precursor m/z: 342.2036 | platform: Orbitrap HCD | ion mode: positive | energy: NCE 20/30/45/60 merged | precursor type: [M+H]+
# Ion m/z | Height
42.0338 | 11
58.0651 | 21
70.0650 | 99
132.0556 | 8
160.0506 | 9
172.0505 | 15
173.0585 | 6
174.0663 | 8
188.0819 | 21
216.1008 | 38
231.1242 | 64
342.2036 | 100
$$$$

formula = C17H23N7O
smiles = CC(C)c1n[nH]c(CN2CCN(c3cccc4[nH]c(=O)[nH]c34)CC2)n1
